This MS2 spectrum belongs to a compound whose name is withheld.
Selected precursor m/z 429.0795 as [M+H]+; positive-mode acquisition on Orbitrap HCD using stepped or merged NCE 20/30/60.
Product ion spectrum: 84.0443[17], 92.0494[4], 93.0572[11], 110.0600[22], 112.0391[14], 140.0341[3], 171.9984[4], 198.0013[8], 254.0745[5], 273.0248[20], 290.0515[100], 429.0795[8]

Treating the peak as [M+H]+ leaves a neutral of 429.0795 - 1.0073 = 428.0722 Da.
Accurate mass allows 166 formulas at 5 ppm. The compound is C20H17ClN4O3S (+2.9 ppm, 14 rings plus double bonds).
With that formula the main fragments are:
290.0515 C14H13ClN3S+, loss of C6H5NO3
273.0248 C14H10ClN2S+, loss of C6H8N2O3
112.0391 C5H6NO2+, loss of C15H12ClN3OS
93.0572 C6H7N+, loss of C14H11ClN3O3S
84.0443 C4H6NO+, loss of C16H12ClN3O2S
Portions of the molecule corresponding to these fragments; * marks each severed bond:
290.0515 *N(Cc1ccccn1)c1nc2c(C)c(Cl)ccc2s1
112.0391 *CN1C(=O)CCC1=O
93.0572 *Cc1ccccn1
The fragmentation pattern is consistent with Cc1c(Cl)ccc2sc(N(Cc3ccccn3)C(=O)CN3C(=O)CCC3=O)nc12, formula C20H17ClN4O3S.
